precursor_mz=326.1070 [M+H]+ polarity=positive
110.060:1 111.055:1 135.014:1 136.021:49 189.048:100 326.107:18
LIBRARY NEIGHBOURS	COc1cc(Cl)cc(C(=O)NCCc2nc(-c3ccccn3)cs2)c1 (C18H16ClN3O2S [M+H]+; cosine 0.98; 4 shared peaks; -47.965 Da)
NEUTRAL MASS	325.0997
FORMULA	C16H15N5OS
PRECURSOR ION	C16H16N5OS+
FRAGMENTS	189.048 C10H9N2S+
RDBE	12
SMILES	Cc1cnc(C(=O)NCCc2nc(-c3ccccn3)cs2)cn1
INSTRUMENT	Orbitrap ID-X
COLLISION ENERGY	NCE 20/30/60 merged
